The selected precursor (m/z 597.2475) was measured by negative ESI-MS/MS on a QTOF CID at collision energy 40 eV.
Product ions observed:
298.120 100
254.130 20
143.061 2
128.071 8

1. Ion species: [2M-H]-
2. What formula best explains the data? C16H17N3O3
3. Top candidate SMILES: O=C(O)C1CCCN(C(=O)c2c[nH]nc2-c2ccccc2)C1
